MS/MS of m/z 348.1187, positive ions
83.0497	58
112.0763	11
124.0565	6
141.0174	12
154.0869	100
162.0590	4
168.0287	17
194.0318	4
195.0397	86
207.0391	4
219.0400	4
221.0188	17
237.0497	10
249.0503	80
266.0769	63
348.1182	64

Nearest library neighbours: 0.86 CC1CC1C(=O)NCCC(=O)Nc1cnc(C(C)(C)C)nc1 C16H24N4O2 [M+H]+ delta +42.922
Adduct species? [M+H]+
Formula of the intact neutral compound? C17H18FN3O2S
Elucidated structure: CC1CC1C(=O)NCCC(=O)Nc1scnc1-c1ccc(F)cc1
Which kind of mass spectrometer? Bruker timsTOF Pro 2
Energy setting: stepped 20/40/60 eV
Collision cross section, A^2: 177.9
